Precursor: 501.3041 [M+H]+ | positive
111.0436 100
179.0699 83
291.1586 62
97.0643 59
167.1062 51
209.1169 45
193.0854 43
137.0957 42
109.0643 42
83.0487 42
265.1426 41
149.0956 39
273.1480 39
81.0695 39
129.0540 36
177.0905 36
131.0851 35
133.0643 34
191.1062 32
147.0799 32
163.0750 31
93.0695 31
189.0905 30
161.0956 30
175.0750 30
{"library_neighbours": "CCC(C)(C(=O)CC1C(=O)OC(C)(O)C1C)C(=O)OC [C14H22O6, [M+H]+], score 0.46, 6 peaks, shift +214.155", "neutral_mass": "500.2985", "candidate_formulas": "C23H44N6O2S2 (+0.2 ppm), C27H43ClF2N2O2 (-2.6 ppm), C26H44O9 (-3.4 ppm), C22H40F4N4O4 (-3.5 ppm), C30H45ClN2S (-4.7 ppm); 69 CHNOPSFCl formulas within 5 ppm", "formula": "C26H44O9", "fragments": "291.1586 C17H23O4+, 179.0699 C10H11O3+, 111.0436 C6H7O2+", "smiles": "OC1C(CC(C)=CC(=O)OCCCCCCCCC(=O)O)OCC(CC2OC2C(C)C(C)O)C1O", "name": "Mupirocin", "main_genus": "Pseudomonas", "instrument": "Orbitrap ID-X", "collision_energy": "30% (normalized)"}
